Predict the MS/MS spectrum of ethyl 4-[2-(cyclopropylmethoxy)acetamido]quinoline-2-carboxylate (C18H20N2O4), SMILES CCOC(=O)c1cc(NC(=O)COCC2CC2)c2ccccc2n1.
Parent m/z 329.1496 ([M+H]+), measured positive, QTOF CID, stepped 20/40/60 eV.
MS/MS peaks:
peakList = [(329.150, 100.0, "C18H21N2O4+"), (197.108, 25.6, "C13H13N2+"), (155.061, 20.4, "C10H7N2+"), (275.104, 12.9, "C14H15N2O4+"), (201.067, 12.9, "C11H9N2O2+"), (182.085, 12.1, "C12H10N2+"), (143.062, 11.3, "C9H7N2+"), (255.114, 9.8, "C15H15N2O2+")]
Ion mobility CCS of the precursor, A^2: 181.1
